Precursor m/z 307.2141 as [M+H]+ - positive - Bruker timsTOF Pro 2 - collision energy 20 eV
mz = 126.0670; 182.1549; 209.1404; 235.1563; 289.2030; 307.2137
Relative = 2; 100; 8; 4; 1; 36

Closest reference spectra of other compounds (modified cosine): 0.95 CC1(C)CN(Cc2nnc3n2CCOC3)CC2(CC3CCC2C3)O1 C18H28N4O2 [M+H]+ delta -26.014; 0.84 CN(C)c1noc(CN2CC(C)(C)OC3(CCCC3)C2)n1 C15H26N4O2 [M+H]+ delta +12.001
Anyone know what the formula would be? C16H26N4O2
Fragment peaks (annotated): 235.1563 C12H19N4O+; 209.1404 C10H17N4O+; 182.1549 C11H20NO+
Name: 7,7-dimethyl-9-({5H,6H,8H-[1,2,4]triazolo[3,4-c][1,4]oxazin-3-yl}methyl)-6-oxa-9-azaspiro[4.5]decane
Assigned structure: CC1(C)CN(Cc2nnc3n2CCOC3)CC2(CCCC2)O1
